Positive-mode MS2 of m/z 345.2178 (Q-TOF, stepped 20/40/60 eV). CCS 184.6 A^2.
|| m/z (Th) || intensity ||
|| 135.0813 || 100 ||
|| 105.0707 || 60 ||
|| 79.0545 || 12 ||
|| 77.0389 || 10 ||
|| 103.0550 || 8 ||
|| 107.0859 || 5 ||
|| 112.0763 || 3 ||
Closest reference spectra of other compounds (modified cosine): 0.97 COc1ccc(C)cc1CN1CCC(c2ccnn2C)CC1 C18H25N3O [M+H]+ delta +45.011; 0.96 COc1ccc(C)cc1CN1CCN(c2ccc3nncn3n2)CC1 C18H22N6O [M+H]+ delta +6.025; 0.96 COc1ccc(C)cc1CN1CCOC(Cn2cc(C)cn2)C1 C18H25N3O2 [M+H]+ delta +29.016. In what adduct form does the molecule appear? [M+H]+. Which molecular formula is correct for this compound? C20H28N2O3. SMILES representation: COc1ccc(C)cc1CN(C)C(=O)C1CCN(C(=O)C2CC2)CC1. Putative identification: 1-cyclopropanecarbonyl-N-[(2-methoxy-5-methylphenyl)methyl]-N-methylpiperidine-4-carboxamide.
